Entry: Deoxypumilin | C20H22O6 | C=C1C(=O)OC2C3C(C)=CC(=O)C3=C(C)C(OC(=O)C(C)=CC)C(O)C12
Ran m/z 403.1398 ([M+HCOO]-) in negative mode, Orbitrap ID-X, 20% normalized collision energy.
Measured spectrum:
S 30-100% | 44.9981 [CHO2-],213.0916 [C14H13O2-]
M 5-30% | 99.0452 [C5H7O2-],185.0970 [C13H13O-],257.0809 [C15H13O4-]
W 0-5% | 141.0194,195.0811 [C14H11O-],357.1320 [C20H21O6-]
